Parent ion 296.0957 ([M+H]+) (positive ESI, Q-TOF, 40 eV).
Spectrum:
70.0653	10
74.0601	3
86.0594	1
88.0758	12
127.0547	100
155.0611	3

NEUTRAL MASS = 295.0878
PRECURSOR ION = C14H18NO4S+
FRAGMENTS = 127.0547 C10H7+, 88.0758 C4H10NO+, 70.0653 C4H8N+
FORMULA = C14H17NO4S
RDBE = 7
GROUPS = alcohol, sulfonamide, benzene ring
SMILES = O=S(=O)(c1ccc2ccccc2c1)N(CCO)CCO
